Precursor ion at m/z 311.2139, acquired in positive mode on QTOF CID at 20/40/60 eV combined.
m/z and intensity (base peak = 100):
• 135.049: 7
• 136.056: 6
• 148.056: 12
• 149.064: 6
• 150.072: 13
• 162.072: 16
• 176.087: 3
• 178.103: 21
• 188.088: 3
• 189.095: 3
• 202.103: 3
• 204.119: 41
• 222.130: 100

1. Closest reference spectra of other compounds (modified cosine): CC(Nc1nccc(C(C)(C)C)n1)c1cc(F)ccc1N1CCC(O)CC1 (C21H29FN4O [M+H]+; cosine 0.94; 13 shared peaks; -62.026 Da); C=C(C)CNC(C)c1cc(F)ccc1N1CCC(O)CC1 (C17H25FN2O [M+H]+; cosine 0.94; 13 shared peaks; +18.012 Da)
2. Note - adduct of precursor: [M+H]+
3. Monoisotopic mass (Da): 310.2057
4. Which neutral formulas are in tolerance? C16H32ClFO2 (-2.8 ppm), C17H27FN2O2 (+3.1 ppm), C22H27F (-9.9 ppm); 16 CHNOPSFCl formulas within 10 ppm
5. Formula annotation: C17H27FN2O2
6. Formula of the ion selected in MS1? C17H28FN2O2+
7. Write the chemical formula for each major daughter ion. 222.130 C13H17FNO+, 204.119 C13H15FN+, 178.103 C11H13FN+, 162.072 C10H9FN+, 150.072 C9H9FN+, 149.064 C9H8FN+, 148.056 C9H7FN+, 135.049 C8H6FN+
8. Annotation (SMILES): CCC(CO)NC(C)c1cc(F)ccc1N1CCC(O)CC1
